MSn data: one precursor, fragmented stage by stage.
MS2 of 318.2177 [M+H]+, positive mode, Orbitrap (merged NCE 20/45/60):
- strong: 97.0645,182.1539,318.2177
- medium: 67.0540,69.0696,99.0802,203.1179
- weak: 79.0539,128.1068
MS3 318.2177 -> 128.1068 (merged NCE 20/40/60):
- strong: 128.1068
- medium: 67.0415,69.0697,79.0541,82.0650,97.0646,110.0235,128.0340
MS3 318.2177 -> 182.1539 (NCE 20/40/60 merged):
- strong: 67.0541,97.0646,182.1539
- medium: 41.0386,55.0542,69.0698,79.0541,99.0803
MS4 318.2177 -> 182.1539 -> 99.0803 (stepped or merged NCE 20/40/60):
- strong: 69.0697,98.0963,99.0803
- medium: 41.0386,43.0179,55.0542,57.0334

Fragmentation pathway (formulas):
C18H28N3O2+ -(C11H14N2O)-> C7H14NO+
C18H28N3O2+ -(C7H8N2O)-> C11H20NO+ -(C5H9N)-> C6H11O+
From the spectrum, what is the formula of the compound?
C18H27N3O2
SMILES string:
O=c1ccc(C2CC2)nn1C1CCN(CC2CCOCC2)CC1
